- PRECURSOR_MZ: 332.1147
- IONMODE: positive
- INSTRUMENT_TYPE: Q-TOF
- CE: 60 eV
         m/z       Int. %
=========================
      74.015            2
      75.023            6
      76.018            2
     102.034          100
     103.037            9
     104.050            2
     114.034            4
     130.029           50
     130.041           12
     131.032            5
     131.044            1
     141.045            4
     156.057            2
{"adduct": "[M+H]+", "candidate_formulas": "C11H18F4N3O2P (+0.4 ppm), C18H13N5O2 (+1.5 ppm), C14H19ClFN3O3 (-7.5 ppm), C11H18N5O5P (+8.7 ppm); 57 CHNOPSFCl formulas within 10 ppm", "formula": "C18H13N5O2", "groups": "amide; nitrile; benzene ring; pyrazole", "smiles": "N#Cc1cccc(C(=O)Nc2ccc(-n3ccc(C(N)=O)n3)cc2)c1"}
